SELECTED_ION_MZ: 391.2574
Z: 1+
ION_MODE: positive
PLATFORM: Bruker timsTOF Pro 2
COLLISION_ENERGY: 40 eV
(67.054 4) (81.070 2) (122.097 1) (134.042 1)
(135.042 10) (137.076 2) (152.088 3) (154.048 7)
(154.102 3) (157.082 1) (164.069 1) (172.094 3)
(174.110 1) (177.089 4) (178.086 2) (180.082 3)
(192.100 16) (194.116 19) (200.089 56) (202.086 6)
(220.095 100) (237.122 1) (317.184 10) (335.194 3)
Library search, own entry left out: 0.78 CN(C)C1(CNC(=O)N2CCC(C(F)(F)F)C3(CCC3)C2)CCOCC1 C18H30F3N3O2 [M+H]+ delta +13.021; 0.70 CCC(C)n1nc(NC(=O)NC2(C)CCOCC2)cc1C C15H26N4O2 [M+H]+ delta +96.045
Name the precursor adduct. [M+H]+
Exact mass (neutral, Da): 390.2494
Composition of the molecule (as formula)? C20H33F3N2O2
Precursor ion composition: C20H34F3N2O2+
Identify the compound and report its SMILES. CC(C)(C)OC1CC(CCNC(=O)N2CCC(C(F)(F)F)C3(CCC3)C2)C1
